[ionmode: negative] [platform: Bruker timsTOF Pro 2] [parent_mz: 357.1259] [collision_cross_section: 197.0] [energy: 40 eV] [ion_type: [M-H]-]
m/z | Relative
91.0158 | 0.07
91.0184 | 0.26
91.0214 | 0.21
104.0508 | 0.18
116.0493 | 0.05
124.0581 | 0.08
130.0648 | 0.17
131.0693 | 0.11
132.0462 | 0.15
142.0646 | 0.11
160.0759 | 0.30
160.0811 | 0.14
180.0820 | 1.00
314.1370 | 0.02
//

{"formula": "C19H19FN2O4", "rdbe": "11", "groups": "carboxylic acid, amide, aniline nitrogen, benzene ring, morpholine, aryl fluoride", "smiles": "O=C(NC(C(=O)O)c1ccccc1)c1ccc(N2CCOCC2)c(F)c1"}
